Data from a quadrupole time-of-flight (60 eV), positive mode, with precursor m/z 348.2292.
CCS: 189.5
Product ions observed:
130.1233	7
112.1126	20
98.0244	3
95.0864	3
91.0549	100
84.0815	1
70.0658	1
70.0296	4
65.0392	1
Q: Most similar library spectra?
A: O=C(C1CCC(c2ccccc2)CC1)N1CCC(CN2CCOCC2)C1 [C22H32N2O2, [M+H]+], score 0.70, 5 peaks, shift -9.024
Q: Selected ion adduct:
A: [M+H]+
Q: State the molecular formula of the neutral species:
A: C19H29N3O3
Q: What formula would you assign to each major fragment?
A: 130.1233 C7H16NO+, 112.1126 C7H14N+, 91.0549 C7H7+
Q: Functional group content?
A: amide, urea, benzene ring, morpholine
Q: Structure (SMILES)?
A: C1C(C)OC(C)(C)CN1C(=O)CCNC(=O)N(C)Cc1ccccc1
